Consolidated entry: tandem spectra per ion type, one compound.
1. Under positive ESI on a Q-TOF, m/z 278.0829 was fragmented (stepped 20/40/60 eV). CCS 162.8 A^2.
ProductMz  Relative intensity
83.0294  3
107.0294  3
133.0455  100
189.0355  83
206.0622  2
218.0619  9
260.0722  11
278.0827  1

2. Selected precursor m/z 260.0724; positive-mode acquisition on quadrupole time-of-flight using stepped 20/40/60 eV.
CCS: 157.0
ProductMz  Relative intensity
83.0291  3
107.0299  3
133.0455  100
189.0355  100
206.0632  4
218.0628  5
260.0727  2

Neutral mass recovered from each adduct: 277.0756 from 278.0829 as [M+H]+, 277.0757 from 260.0724 as [M+H-H2O]+.
Formula	C14H12FNO4
Fragments	from the [M+H-H2O]+ precursor, 218.0628 C12H9FNO2+, 206.0632 C11H9FNO2+, 189.0355 C11H6FO2+, 133.0455 C9H6F+
Smiles	C(=O)(NCCC(=O)O)c1ccc(-c2ccc(F)cc2)o1
